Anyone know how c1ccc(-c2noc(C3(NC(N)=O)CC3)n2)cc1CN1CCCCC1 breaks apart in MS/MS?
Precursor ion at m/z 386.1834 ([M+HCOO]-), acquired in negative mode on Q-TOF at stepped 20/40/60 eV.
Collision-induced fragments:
172.057 | 13
297.157 | 16
297.173 | 79
298.169 | 10
298.180 | 14
340.181 | 100
341.173 | 3
386.187 | 14
CCS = 280.6
